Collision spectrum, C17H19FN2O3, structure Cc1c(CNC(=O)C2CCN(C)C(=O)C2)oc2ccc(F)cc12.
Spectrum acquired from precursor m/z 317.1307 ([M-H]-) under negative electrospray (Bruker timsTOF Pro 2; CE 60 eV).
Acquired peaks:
m/z: 96.010 101.040 121.045 137.042 149.040 149.046 151.056
norm. int.: 6 10 10 3 3 2 100
ann: - [C8H5-] [C8H6F-] [C8H6FO-] [C9H6FO-] - [C9H8FO-]
CCS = 179.1
